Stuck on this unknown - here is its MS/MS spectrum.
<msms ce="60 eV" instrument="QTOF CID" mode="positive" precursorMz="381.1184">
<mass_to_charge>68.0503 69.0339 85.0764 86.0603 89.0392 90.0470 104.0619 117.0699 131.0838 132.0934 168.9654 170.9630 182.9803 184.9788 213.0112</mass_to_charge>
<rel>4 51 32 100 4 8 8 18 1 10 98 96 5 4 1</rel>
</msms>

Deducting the [M+H]+ adduct from the precursor gives 381.1184 - 1.0073 = 380.1111 Da.
Allowing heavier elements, C18H25BrN2O2 fits at +3.1 ppm (RDBE 7).
Major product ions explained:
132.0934 C10H12+, loss of C8H14BrN2O2
117.0699 C9H9+, loss of C9H17BrN2O2
86.0603 C4H8NO+, loss of C14H18BrNO
85.0764 C4H9N2+, loss of C14H17BrO2
69.0339 C4H5O+, loss of C14H21BrN2O
Fragment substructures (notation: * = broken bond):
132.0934 *CC(C)(C)c1ccc(*)cc1
117.0699 *c1ccc(C(*)(C)C)cc1
86.0603 *NC(=O)C1CC1
69.0339 *C(=O)C1CC1
So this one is N-[2-(4-bromophenyl)-2-methylpropyl]-4-(cyclopropylformamido)butanamide, C18H25BrN2O2, with SMILES CC(C)(CNC(=O)CCCNC(=O)C1CC1)c1ccc(Br)cc1.
